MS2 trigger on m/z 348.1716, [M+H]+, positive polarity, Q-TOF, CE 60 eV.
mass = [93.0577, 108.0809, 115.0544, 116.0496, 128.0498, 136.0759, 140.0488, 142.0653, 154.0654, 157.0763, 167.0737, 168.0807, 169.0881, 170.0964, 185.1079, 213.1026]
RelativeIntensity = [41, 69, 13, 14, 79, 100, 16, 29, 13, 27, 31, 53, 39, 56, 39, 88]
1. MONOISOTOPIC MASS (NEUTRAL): 347.1634
2. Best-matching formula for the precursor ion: C21H22N3O2+
3. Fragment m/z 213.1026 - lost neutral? C8H9NO
4. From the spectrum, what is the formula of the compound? C21H21N3O2
5. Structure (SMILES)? Cc1cc(C)c(CNC(=O)c2cc(C3CC3)nc3ccccc23)c(=O)[nH]1
